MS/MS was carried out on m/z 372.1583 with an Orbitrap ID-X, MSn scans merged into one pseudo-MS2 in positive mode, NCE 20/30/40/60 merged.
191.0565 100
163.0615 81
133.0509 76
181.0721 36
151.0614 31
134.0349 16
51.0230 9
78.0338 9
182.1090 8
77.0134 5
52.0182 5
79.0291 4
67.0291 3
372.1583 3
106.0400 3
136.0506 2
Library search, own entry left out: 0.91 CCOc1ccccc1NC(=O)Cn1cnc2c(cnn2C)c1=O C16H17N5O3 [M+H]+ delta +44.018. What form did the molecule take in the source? [M+H]+. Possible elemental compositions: C14H27F2N3O2S2 (-0.7 ppm), C17H18FN7O2 (+1.1 ppm), C24H21NO3 (-3.0 ppm), C15H23FN5O3P (-3.3 ppm), C12H18F5N7O (+4.6 ppm); 38 CHNOPSFCl formulas within 5 ppm. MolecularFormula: C17H18FN7O2. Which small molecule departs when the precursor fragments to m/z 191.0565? C9H12FN3. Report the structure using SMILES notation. Cn1ncc2c(=O)n(CC(=O)N3CCN(c4cncc(F)c4)CC3)cnc21.
